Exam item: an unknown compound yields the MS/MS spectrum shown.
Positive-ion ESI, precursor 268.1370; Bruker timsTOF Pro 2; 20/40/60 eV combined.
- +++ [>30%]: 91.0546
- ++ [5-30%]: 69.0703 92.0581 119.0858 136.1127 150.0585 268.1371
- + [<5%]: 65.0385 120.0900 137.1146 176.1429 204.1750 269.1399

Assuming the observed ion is [M+H]+, M is 268.1370 - 1.0073 = 267.1297 Da.
At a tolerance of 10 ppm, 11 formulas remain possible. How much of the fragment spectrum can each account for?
C12H15F2N5 +0.6 ppm, 88%
C14H21NO2S +1.6 ppm, 91%
C9H16F3N5O -3.6 ppm, 21%
C14H18FNO3 +9.9 ppm, 84%
Looks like C14H21NO2S is the answer: fragments fit, +1.6 ppm, RDBE 5.
Interpreting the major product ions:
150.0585 C5H12NO2S+, loss of C9H10
136.1127 C9H14N+, loss of C5H8O2S
119.0858 C9H11+, loss of C5H11NO2S
91.0546 C7H7+, loss of C7H15NO2S; benzyl/tropylium
69.0703 C5H9+, loss of C9H13NO2S
Substructures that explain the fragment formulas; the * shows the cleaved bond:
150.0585 *NS(=O)(=O)CCC1CC1
136.1127 *NCCCc1ccccc1
119.0858 *CCCc1ccccc1
91.0546 *Cc1ccccc1
Our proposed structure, O=S(=O)(CCC1CC1)NCCCc1ccccc1, matches the formula C14H21NO2S.
